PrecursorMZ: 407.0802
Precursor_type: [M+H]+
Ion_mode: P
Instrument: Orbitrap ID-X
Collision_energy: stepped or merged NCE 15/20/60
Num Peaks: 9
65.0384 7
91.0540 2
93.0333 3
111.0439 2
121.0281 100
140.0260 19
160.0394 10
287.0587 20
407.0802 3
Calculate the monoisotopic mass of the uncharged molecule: 406.0720. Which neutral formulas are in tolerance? C13H21Cl2F5O4 (-1.9 ppm), C22H15ClN2O4 (+2.2 ppm), C19H12FN6O2P (-3.5 ppm), C12H12F6N4O5 (+4.3 ppm); 123 CHNOPSFCl formulas within 5 ppm. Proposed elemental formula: C22H15ClN2O4. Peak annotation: 287.0587 C15H12ClN2O2+; 140.0260 C7H7ClN+; 121.0281 C7H5O2+. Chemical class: Benzenoids > Benzene and substituted derivatives > Anilides. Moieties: amide; imide; phenol; benzene ring; aryl chloride. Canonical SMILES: O=C(Nc1ccc(Cl)cc1CN1C(=O)c2ccccc2C1=O)c1ccccc1O. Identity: CPPHA.
